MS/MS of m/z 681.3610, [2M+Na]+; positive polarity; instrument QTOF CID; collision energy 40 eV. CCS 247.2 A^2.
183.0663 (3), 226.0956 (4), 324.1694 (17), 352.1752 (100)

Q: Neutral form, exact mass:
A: 329.1852
Q: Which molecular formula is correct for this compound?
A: C17H23N5O2
Q: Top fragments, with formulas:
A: 352.1752 C17H23N5NaO2+
Q: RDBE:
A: 9
Q: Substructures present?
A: amide; alcohol; benzene ring
Q: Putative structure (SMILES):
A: CN(Cc1nnn(CC2(O)CCCCC2)n1)C(=O)c1ccccc1
Q: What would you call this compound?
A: N-({2-[(1-hydroxycyclohexyl)methyl]-2H-1,2,3,4-tetrazol-5-yl}methyl)-N-methylbenzamide
